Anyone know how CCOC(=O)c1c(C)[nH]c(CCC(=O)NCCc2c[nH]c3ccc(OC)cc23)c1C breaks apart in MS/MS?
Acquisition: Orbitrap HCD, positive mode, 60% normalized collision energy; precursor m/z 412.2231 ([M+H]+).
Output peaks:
M/Z|intensity|Annotation
55.0176|6|C3H3O+
106.0646|2|C7H8N+
108.0804|7|C7H10N+
131.0726|2|C9H9N+
134.0596|100|C8H8NO+
143.0726|5|C10H9N+
148.0753|7|C9H10NO+
149.0830|3|C9H11NO+
150.0910|9|C9H12NO+
152.0702|55|C8H10NO2+
159.0675|16|C10H9NO+
174.0911|52|C11H12NO+
176.0703|54|C10H10NO2+
180.1017|36|C10H14NO2+
